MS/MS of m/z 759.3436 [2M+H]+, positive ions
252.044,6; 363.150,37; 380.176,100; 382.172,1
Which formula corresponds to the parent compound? C17H25N5O3S
Which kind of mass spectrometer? Bruker timsTOF Pro 2
CE: 40 eV
Collision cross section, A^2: 287.5
